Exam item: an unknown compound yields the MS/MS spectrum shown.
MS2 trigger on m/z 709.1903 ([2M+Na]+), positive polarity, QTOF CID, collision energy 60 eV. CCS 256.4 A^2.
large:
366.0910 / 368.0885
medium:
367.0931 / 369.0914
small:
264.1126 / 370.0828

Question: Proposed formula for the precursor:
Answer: C32H44Cl2N2NaO6S2+
Question: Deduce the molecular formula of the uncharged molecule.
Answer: C16H22ClNO3S
Question: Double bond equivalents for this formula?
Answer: 6
Question: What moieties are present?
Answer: amide, sulfone, benzene ring, aryl chloride
Question: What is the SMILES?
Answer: CS(=O)(=O)CCNC(=O)C1(c2cccc(Cl)c2)CCCCC1
